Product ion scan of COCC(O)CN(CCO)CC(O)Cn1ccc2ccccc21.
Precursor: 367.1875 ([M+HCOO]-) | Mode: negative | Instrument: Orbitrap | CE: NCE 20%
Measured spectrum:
44.998;100
116.050;7
321.181;13
